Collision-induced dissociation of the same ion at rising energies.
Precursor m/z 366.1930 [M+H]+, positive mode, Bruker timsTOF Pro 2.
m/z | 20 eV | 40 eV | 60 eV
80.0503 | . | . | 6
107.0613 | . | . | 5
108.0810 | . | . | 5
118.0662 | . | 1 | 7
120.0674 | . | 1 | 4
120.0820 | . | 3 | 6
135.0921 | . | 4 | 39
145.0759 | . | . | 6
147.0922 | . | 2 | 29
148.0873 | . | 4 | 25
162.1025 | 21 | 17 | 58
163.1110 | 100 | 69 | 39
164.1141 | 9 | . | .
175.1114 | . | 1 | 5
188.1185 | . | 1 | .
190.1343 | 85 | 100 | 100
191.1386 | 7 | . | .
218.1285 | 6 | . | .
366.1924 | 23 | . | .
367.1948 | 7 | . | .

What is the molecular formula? C20H23N5O2. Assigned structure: CCc1ncc2c(n1)CN(C(C)C(=O)N1CC(=O)Nc3ccccc31)CC2.
